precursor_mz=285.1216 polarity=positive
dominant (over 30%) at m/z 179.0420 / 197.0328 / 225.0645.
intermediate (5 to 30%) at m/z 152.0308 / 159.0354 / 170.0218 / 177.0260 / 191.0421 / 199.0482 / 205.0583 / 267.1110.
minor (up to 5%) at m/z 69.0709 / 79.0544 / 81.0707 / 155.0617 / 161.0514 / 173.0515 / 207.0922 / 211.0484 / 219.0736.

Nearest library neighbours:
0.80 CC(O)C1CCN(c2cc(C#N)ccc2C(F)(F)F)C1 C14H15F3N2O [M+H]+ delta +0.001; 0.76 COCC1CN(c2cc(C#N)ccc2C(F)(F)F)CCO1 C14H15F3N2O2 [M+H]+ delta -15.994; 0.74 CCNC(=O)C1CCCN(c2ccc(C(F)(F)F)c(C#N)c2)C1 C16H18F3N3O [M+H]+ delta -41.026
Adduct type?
[M+H]+
Which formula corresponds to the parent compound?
C14H15F3N2O
Best-matching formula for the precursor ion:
C14H16F3N2O+
Can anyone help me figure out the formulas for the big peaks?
267.1110 C14H14F3N2+, 225.0645 C11H8F3N2+, 197.0328 C9H4F3N2+, 179.0420 C9H5F2N2+, 177.0260 C9H3F2N2+, 170.0218 C8H3F3N+, 159.0354 C9H4FN2+, 152.0308 C8H4F2N+
Q: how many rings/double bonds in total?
7
Functional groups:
alcohol; aniline nitrogen; nitrile; benzene ring; piperidine; trifluoromethyl
Proposed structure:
C(F)(F)(F)c1ccc(C#N)cc1N1CCC(C)C(O)C1
MS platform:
Bruker timsTOF Pro 2
Which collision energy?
40 eV
Collision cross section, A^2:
159.4
